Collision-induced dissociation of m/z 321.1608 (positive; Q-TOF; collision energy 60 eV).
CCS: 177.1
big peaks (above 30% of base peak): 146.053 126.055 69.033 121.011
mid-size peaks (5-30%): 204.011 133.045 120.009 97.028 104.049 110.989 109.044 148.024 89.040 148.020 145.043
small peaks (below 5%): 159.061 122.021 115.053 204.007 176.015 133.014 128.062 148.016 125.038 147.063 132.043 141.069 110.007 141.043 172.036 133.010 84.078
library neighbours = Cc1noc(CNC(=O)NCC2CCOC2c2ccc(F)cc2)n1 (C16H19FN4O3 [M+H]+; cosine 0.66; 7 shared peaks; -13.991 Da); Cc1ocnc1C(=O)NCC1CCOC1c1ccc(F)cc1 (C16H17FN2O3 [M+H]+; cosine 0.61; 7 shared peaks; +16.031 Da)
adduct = [M+H]+
neutral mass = 320.1536
formula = C17H21FN2O3
diagnostic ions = 109.044 = fluorobenzyl
smiles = CNC(=O)C1(C(=O)NCC2CCOC2c2ccc(F)cc2)CC1
